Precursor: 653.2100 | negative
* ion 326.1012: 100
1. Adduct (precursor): [2M-H]-
2. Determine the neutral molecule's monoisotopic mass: 327.1082
3. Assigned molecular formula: C16H16F3NO3
4. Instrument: Bruker timsTOF Pro 2
5. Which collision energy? 20 eV
6. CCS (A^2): 241.5
